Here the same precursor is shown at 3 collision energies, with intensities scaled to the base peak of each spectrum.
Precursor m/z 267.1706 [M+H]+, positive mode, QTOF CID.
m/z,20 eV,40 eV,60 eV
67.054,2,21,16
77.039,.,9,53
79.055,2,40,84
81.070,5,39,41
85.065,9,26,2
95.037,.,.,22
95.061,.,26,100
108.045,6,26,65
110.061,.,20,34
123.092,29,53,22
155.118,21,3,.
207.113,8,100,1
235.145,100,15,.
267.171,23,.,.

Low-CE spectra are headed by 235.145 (C13H19N2O2+); high-CE spectra are headed by 95.061 (C5H7N2+).
1. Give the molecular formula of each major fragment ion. 235.145 C13H19N2O2+; 207.113 C11H15N2O2+; 155.118 C8H15N2O+; 123.092 C7H11N2+; 108.045 C6H6NO+; 95.061 C5H7N2+; 95.037 C5H5NO+; 85.065 C5H9O+
2. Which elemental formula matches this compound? C14H22N2O3
3. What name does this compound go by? 3-[1-(2-methoxyethyl)cyclobutyl]-5-(oxan-4-yl)-1,2,4-oxadiazole
4. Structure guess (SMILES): COCCC1(c2noc(C3CCOCC3)n2)CCC1
